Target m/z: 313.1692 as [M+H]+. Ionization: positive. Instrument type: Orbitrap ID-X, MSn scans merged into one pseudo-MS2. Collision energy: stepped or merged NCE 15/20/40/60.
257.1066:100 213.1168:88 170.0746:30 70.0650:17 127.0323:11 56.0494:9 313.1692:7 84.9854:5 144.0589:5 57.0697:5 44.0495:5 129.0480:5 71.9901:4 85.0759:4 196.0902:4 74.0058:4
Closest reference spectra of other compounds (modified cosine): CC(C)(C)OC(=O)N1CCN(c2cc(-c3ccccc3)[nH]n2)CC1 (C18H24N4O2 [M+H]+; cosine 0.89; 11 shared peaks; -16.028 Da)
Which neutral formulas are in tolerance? C14H24N4O2S (-0.2 ppm), C14H30ClO3P (-0.6 ppm), C12H26FN2O4P (+1.6 ppm), C22H20N2 (-2.3 ppm); 14 CHNOPSFCl formulas within 5 ppm
State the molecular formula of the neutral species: C14H24N4O2S
How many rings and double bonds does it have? 5
SMILES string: CC(C)c1nnc(N2CCN(C(=O)OC(C)(C)C)CC2)s1
